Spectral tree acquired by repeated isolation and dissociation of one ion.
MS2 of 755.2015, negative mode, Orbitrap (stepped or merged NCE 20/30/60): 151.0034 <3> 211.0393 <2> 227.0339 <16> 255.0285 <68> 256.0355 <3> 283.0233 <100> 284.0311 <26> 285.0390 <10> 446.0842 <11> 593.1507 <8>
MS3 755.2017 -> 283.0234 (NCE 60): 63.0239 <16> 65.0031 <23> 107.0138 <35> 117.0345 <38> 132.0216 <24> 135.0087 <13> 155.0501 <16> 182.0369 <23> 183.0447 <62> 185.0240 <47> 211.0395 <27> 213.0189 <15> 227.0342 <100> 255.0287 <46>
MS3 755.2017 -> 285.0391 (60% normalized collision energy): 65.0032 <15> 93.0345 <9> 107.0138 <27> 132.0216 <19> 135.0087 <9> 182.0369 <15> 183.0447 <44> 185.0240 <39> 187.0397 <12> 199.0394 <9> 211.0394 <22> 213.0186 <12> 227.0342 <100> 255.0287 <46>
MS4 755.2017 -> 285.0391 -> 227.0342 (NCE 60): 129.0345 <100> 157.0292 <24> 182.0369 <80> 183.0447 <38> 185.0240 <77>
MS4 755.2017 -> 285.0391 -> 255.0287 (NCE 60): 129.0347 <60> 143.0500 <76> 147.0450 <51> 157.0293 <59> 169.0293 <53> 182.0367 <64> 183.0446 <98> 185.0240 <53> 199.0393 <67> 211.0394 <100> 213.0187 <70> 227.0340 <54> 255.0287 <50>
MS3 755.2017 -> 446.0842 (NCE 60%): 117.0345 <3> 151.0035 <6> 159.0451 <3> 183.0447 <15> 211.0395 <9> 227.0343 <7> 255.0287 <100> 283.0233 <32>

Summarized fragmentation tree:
C33H39O20- -(C18H32O14)-> C15H7O6-
C33H39O20- -(C18H30O14)-> C15H9O6- -(C2H2O2)-> C13H7O4-
C33H39O20- -(C18H30O14)-> C15H9O6- -(CH2O)-> C14H7O5-
C33H39O20- -(C12H21O9)-> C21H18O11-
The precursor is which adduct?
[M-H]-
Proposed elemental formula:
C33H40O20
State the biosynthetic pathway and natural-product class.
Shikimates and Phenylpropanoids > Flavonoids > Flavonols
Canonical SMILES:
CC1OC(OC2C(Oc3c(-c4ccc(O)cc4)oc4cc(OC5OC(CO)C(O)C(O)C5O)cc(O)c4c3=O)OC(CO)C(O)C2O)C(O)C(O)C1O
Known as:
Kaempferol 3-O-neohesperidoside 7-O-glucoside
Reported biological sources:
Blackstonia perfoliata, Allium ursinum, Allium neapolitanum
